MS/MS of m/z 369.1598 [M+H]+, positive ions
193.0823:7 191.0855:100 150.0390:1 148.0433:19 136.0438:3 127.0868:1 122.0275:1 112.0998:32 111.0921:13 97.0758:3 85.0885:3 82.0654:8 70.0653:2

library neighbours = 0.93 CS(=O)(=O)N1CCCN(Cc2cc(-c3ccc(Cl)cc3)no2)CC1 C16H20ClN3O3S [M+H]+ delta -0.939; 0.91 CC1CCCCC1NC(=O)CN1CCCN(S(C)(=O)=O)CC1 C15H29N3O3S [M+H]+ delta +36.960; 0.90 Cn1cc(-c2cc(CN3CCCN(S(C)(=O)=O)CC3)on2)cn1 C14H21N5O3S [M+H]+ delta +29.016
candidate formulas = C17H20N8S (-1.7 ppm), C16H24N4O4S (+1.9 ppm), C15H27F2N2O2PS (+7.1 ppm); 81 CHNOPSFCl formulas within 10 ppm
formula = C16H24N4O4S
fragments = 148.0433 C5H10NO2S+, 136.0438 C4H10NO2S+, 112.0998 C6H12N2+, 111.0921 C6H11N2+, 82.0654 C5H8N+
groups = amide; tertiary amine; sulfonamide; benzene ring
smiles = CNC(=O)c1cccc(NC(=O)CN2CCCN(S(C)(=O)=O)CC2)c1
instrument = Bruker timsTOF Pro 2
collision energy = 40 eV
ccs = 187.9
